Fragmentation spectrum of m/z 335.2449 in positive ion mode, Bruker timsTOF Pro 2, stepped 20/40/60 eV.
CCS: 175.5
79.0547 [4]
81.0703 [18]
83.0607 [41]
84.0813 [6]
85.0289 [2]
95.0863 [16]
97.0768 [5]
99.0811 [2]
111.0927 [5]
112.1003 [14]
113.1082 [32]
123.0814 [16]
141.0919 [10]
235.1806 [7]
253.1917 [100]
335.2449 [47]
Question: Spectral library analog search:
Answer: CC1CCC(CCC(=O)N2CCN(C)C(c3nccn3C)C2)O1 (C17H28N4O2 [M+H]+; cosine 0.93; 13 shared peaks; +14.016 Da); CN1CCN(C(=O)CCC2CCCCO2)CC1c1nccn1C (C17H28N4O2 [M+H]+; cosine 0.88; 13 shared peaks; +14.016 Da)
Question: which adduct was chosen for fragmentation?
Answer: [M+H]+
Question: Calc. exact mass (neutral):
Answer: 334.2369
Question: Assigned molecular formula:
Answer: C18H30N4O2
Question: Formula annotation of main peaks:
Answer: 253.1917 C14H25N2O2+, 113.1082 C6H13N2+, 95.0863 C7H11+, 83.0607 C4H7N2+, 81.0703 C6H9+
Question: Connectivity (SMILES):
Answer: CCN1CCN(C(=O)CCC2CCC(C)O2)CC1c1nccn1C
